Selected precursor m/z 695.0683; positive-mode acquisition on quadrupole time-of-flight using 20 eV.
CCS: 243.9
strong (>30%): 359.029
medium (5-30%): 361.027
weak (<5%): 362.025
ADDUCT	[2M+Na]+
FORMULA	C15H13FN2O2S2
RDBE	10
